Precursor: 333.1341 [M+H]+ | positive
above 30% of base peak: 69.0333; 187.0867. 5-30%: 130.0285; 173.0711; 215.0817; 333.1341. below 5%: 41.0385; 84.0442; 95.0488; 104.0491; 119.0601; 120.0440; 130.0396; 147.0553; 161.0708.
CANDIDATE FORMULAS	C19H16N4O2 (-1.5 ppm), C14H16F4N4O (+2.4 ppm), C16H25FO2S2 (-3.5 ppm), C13H22Cl2N6 (-4.4 ppm); 34 CHNOPSFCl formulas within 5 ppm
FORMULA	C19H16N4O2
SMILES	CC(Cc1nc(-c2ccccc2)no1)NC(=O)c1cccc(C#N)c1
INSTRUMENT	Orbitrap ID-X
COLLISION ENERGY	stepped or merged NCE 15/20/60
